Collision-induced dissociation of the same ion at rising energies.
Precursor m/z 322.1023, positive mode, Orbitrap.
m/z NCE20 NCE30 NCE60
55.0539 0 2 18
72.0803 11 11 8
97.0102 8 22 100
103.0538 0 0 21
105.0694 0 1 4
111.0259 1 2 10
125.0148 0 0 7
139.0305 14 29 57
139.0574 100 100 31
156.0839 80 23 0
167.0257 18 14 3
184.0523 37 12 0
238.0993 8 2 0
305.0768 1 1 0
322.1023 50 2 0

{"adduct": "[M+H]+", "fragments": "184.0523 C9H11ClNO+, 167.0257 C9H8ClO+, 156.0839 C8H14NS+, 139.0574 C8H11S+, 139.0305 C8H8Cl+, 111.0259 C6H7S+, 103.0538 C8H7+, 72.0803 C4H10N+", "formula": "C17H20ClNOS", "smiles": "CC(C)(CNC(=O)CCc1cccc(Cl)c1)c1ccsc1"}
